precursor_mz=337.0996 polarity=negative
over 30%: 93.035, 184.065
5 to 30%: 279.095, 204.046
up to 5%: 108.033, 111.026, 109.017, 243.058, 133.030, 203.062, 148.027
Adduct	[M-H]-
Formula	C19H15FN2O3
Smiles	O=C(COc1ccccc1)Nc1ccc(Oc2ccc(F)cc2)nc1
Name	N-[6-(4-fluorophenoxy)pyridin-3-yl]-2-phenoxyacetamide
Instrument	Bruker timsTOF Pro 2
Collision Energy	40 eV
Ccs	187.0
